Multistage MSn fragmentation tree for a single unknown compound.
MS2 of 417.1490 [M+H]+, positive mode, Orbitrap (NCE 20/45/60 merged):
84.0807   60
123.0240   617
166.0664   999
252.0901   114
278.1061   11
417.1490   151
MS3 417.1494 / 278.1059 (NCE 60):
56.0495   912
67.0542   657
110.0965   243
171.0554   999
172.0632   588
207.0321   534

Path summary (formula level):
C21H23ClFN4O2+, minus C7H6FNO gives C14H17ClN3O+
1. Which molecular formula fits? C21H22ClFN4O2
2. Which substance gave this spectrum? Halopemide
3. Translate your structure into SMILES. O=C(NCCN1CCC(n2c(=O)[nH]c3cc(Cl)ccc32)CC1)c1ccc(F)cc1
